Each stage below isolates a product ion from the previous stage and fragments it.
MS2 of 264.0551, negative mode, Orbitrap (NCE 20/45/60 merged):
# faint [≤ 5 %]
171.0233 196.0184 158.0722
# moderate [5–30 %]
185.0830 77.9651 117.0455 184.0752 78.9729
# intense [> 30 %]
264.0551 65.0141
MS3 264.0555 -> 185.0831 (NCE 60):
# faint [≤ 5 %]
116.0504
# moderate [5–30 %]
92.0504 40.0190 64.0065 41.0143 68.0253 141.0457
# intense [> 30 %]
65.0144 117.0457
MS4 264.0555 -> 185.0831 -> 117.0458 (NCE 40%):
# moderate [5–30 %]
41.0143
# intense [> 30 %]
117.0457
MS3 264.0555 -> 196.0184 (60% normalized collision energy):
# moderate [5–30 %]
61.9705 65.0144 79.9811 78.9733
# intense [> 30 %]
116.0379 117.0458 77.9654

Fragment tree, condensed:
C10H10N5O2S- -(HNO2S)-> C10H9N4-
{"adduct": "[M-H]-", "formula": "C10H11N5O2S", "smiles": "Nc1cc(Nc2ccc(S(N)(=O)=O)cc2)ncn1", "name": "4-[(6-AMINO-4-PYRIMIDINYL)AMINO]BENZENESULFONAMIDE"}
